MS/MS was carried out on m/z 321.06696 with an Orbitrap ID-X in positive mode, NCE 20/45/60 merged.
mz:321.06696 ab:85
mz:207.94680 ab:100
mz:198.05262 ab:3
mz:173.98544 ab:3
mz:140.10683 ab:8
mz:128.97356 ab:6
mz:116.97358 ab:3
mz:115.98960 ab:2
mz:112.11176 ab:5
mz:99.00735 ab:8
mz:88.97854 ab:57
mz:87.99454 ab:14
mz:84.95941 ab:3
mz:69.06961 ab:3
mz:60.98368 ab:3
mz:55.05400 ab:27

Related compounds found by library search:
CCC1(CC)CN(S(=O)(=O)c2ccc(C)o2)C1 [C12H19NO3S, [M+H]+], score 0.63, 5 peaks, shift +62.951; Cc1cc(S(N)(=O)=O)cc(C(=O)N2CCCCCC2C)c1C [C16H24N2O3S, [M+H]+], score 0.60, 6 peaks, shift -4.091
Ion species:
[M+H]+
What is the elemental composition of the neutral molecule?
C12H17ClN2O4S
DBE:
5
Annotated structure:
O=S(N)(=O)c1cc(C(=O)N2CCCC(CC)C2)c(Cl)o1
